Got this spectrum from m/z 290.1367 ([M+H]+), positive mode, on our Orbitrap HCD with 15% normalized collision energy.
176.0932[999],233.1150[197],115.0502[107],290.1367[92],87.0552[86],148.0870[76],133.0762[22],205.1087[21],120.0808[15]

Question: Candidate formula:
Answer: C12H15N7O2
Question: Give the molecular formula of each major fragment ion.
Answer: 233.1150 C10H13N6O+, 176.0932 C8H10N5+, 115.0502 C4H7N2O2+, 87.0552 C3H7N2O+
Question: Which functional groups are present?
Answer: amide, primary amine, benzene ring
Question: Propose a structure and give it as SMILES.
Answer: Cn1nnnc1-c1cccc(NC(=O)CNC(=O)CN)c1
Question: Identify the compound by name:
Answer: 2-amino-N-({[3-(1-methyl-1H-1,2,3,4-tetrazol-5-yl)phenyl]carbamoyl}methyl)acetamide
